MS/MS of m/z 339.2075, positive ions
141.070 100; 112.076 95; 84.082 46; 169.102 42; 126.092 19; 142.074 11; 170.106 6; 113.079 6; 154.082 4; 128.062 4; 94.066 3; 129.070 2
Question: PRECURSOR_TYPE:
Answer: [M+H]+
Question: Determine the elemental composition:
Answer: C21H26N2O2
Question: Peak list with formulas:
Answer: 169.102 C13H13+, 141.070 C11H9+, 128.062 C10H8+, 126.092 C7H12NO+, 112.076 C6H10NO+, 84.082 C5H10N+
Question: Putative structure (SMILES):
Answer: CC(=O)N1CCC(C(=O)NC(C)Cc2ccc3ccccc3c2)CC1
Question: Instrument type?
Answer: Bruker timsTOF Pro 2
Question: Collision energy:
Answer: 40 eV
Question: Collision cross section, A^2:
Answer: 173.2
